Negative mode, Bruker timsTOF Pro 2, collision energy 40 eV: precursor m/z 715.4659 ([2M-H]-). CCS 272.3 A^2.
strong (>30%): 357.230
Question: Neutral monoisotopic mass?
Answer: 358.2369
Question: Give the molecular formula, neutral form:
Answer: C20H30N4O2
